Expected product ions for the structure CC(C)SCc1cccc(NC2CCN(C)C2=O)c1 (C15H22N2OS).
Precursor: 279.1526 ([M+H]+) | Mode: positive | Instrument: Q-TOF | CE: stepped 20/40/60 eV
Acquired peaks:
203.118,1.00; 146.097,1.00; 144.081,0.53; 96.044,0.46; 175.123,0.36; 91.054,0.35; 118.065,0.27; 143.074,0.22
